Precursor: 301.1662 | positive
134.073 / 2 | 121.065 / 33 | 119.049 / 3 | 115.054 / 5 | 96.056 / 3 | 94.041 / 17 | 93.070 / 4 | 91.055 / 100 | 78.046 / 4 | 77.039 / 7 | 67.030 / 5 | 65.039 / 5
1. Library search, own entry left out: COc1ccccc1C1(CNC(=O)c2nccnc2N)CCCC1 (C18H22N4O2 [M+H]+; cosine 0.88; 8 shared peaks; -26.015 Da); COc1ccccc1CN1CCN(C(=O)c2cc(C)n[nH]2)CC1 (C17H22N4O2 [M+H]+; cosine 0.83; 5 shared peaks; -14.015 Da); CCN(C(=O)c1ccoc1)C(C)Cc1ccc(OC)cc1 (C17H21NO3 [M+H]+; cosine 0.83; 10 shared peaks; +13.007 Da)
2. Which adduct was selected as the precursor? [M+H]+
3. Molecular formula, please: C16H20N4O2
4. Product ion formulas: 121.065 C8H9O+; 115.054 C9H7+; 94.041 C4H4N3+; 93.070 C7H9+; 91.055 C7H7+; 78.046 C6H6+; 77.039 C6H5+; 65.039 C5H5+
5. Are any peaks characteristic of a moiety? 91.055 = benzyl/tropylium; 77.039 = phenyl
6. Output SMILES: COc1ccccc1CC(C)N(C)C(=O)c1nccnc1N
7. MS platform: Bruker timsTOF Pro 2
8. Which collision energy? 60 eV
9. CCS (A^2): 164.3
